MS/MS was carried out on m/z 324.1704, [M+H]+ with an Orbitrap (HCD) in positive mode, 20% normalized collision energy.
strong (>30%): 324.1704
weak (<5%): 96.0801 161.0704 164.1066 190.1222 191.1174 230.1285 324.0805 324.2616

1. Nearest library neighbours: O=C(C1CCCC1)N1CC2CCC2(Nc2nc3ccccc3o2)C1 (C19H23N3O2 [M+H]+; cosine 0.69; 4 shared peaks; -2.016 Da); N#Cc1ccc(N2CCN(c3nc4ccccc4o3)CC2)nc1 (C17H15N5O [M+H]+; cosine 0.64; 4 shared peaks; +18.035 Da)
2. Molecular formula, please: C19H21N3O2
3. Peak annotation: 230.1285 C13H16N3O+
4. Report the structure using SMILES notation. c1ccc(OCCN2CCN(c3nc4ccccc4o3)CC2)cc1
